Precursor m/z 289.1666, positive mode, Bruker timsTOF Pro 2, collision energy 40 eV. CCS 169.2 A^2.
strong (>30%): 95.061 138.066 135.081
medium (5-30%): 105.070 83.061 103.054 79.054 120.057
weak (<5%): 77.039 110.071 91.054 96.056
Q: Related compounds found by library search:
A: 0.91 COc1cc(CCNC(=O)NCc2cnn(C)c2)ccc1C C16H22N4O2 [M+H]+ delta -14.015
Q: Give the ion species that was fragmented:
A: [M+H]+
Q: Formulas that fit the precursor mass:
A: C10H23F3N4S (-0.8 ppm), C15H20N4O2 (+2.4 ppm), C13H25N2O3P (-3.3 ppm), C10H21ClN8 (+5.4 ppm), C9H22F2N4O4 (-5.5 ppm); 15 CHNOPSFCl formulas within 10 ppm
Q: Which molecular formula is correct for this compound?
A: C15H20N4O2
Q: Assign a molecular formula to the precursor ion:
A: C15H21N4O2+
Q: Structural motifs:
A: methoxy, urea, benzene ring, pyrazole
Q: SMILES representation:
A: COc1ccccc1CCNC(=O)NCc1ccnn1C
